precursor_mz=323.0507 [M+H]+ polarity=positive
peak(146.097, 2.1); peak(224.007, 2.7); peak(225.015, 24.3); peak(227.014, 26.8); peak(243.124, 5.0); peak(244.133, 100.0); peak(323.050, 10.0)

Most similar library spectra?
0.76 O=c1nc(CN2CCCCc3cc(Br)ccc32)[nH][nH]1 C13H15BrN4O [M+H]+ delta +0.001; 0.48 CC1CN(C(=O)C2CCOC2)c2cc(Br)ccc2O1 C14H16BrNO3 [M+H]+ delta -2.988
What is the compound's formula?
C13H15BrN4O
Molecular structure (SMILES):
Cc1cc2c(cc1Br)N(Cc1nc(=O)[nH][nH]1)CCC2
Instrument:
Bruker timsTOF Pro 2
CE:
20 eV
CCS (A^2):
161.1
